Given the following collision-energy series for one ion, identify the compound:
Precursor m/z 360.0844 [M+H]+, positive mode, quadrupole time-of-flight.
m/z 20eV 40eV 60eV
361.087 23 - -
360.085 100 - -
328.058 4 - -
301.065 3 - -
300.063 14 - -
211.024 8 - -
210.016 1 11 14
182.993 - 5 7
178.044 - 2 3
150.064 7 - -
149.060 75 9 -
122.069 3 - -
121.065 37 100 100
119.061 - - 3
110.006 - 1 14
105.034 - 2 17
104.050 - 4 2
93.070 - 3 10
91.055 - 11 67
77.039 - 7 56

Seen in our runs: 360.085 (C17H18N3O2S2+) tops the low-energy scan, 121.065 (C8H9O+) tops the high-energy scan.
FORMULA	C17H17N3O2S2
SMILES	CCn1c(SC(C(=O)OC)c2ccccc2)nnc1-c1cccs1
